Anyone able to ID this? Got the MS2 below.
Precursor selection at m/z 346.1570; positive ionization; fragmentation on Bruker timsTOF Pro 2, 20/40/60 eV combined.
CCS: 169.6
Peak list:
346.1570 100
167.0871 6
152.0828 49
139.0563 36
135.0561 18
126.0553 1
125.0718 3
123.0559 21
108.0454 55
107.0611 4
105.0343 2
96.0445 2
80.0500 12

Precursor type [M+H]+; M(neutral) = 346.1570 - 1.0073 = 345.1497 Da.
Only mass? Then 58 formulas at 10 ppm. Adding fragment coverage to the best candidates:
C15H21F2N3O4 -0.8 ppm, 100%
C18H20FN3O3 +2.5 ppm, 100%
C10H19N9O5 -3.5 ppm, 100%
C14H19N9S +3.8 ppm, 100%
C11H23N9S2 -6.0 ppm, 100%
Fragments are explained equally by C18H20FN3O3 and C10H19N9O5; identified formula C18H20FN3O3 (+2.5 ppm, RDBE 10).
Interpreting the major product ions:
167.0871 C10H12FO+, loss of C8H9N3O2
139.0563 C8H8FO+, loss of C10H13N3O2
80.0500 C5H6N+, loss of C13H15FN2O3
Possible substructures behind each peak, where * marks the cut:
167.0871 *C(C)Cc1ccc(OC)c(F)c1
139.0563 *Cc1ccc(OC)c(F)c1
Everything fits c12nc[nH]c(=O)c1CN(C(=O)C(C)Cc1ccc(OC)c(F)c1)CC2, a C18H20FN3O3 molecule.
Be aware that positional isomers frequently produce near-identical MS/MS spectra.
